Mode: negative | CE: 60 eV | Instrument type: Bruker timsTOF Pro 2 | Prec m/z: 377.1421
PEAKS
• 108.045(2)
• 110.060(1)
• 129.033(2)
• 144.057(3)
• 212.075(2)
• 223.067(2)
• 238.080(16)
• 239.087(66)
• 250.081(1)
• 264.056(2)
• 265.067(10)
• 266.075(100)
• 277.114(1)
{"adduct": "[M-H]-", "formula": "C21H19FN4O2", "rdbe": "14", "smiles": "N#CC1(C(=O)Nc2ccc3[nH]c(Cc4ccc(F)cc4)nc3c2)CCOCC1"}
